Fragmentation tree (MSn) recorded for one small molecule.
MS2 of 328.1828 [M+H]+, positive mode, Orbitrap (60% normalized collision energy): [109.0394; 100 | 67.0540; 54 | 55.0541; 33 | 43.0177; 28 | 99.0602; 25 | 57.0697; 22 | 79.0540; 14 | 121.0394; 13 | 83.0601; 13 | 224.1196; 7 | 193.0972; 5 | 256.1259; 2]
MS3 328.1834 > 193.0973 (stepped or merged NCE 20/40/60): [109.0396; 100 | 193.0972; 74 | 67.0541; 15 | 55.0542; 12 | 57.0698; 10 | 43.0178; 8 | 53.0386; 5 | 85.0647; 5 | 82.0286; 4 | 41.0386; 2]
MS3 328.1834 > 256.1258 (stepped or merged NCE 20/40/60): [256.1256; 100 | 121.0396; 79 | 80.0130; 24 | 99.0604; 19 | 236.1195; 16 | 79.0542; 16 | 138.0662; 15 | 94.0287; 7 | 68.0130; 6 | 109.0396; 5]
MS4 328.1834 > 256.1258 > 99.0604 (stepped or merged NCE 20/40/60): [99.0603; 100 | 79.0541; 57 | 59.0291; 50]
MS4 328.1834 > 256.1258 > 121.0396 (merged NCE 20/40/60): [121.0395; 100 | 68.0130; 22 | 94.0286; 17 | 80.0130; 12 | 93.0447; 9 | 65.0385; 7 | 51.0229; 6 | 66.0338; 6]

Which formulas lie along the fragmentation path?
C16H24F2N3O2+ -(C6H11F2N)-> C10H13N2O2+
C16H24F2N3O2+ -(C4H8O)-> C12H16F2N3O+ -(C6H8FN3O)-> C6H8F+
C16H24F2N3O2+ -(C4H8O)-> C12H16F2N3O+ -(C6H11F2N)-> C6H5N2O+
Which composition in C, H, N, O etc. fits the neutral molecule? C16H23F2N3O2. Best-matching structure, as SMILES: c1nn(C2CCOCC2)c(C)c1C(=O)NC1CCC(F)(F)CC1.
